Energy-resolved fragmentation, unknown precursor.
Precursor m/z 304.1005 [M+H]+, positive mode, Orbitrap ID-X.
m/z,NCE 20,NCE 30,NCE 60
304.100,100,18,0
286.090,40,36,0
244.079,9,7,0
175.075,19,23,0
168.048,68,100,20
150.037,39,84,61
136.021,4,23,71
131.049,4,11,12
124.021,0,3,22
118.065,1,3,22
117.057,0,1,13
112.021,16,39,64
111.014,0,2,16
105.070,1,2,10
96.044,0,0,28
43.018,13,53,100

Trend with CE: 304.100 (C16H18NO3S+) dominant early, 43.018 (C2H3O+) dominant late.
Q: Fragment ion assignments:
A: 286.090 C16H16NO2S+; 175.075 C11H11O2+; 168.048 C8H10NOS+; 150.037 C8H8NS+; 136.021 C7H6NS+; 131.049 C9H7O+; 124.021 C6H6NS+; 112.021 C5H6NS+
Q: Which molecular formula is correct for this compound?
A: C16H17NO3S
Q: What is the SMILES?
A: CC(=O)c1ccc(OCC(O)CSc2ccccn2)cc1
